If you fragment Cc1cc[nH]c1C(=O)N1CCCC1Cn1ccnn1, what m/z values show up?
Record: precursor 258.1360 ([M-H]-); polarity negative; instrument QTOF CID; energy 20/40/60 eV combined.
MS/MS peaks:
above 30% of base peak | 68.026, 189.103, 258.137
5-30% | 123.056
below 5% | 80.051, 105.046, 123.093
